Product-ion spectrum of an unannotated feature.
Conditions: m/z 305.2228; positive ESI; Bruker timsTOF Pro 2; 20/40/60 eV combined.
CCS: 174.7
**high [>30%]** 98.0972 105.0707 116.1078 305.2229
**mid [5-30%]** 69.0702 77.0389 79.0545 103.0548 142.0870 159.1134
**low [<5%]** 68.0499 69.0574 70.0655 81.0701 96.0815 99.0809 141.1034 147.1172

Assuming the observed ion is [M+H]+, M is 305.2228 - 1.0073 = 304.2155 Da.
The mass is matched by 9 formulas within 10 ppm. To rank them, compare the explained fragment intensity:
C18H28N2O2 +1.5 ppm, 100%
C15H29FN2O3 -2.3 ppm, 68%
C15H32N2O2S -9.6 ppm, 68%
C18H28N2O2 (+1.5 ppm, RDBE 6) gives the best fit to the product ions.
Diagnostic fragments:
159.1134 C7H15N2O2+, loss of C11H14
142.0870 C7H12NO2+, loss of C11H17N
116.1078 C6H14NO+, loss of C12H15NO
105.0707 C8H9+, loss of C10H20N2O2
98.0972 C6H12N+, loss of C12H17NO2
79.0545 C6H7+, loss of C12H22N2O2
77.0389 C6H5+, loss of C12H24N2O2; phenyl
The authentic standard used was 3-(1-hydroxyethyl)-N-[1-(4-methylphenyl)butan-2-yl]pyrrolidine-1-carboxamide, C18H28N2O2, SMILES CCC(Cc1ccc(C)cc1)NC(=O)N1CCC(C(C)O)C1.
